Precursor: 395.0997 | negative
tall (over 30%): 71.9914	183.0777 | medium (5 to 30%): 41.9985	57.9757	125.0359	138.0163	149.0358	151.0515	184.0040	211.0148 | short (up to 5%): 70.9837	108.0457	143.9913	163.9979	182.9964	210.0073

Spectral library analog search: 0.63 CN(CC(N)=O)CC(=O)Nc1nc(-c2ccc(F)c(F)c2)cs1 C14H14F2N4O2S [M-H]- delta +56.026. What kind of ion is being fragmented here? [M-H]-. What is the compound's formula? C17H18F2N4O3S. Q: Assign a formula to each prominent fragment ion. 183.0777 C8H11N2O3-, 149.0358 C7H5N2O2-, 41.9985 CNO-. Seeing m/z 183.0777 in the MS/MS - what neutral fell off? C9H6F2N2S. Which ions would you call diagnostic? 41.9985 = cyanate. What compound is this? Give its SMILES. COC1CC(C(N)=O)N(CC(=O)Nc2nc(-c3ccc(F)c(F)c3)cs2)C1. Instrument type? Orbitrap ID-X. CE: NCE 60.
